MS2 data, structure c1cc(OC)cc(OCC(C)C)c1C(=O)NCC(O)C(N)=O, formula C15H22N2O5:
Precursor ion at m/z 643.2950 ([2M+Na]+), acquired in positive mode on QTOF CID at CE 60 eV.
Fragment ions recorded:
[277.0823]=3 = C13H13N2O5+; [288.1213]=15 = C14H19NNaO4+; [315.1311]=7 = C15H20N2NaO4+; [333.1428]=100 = C15H22N2NaO5+
CCS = 250.6
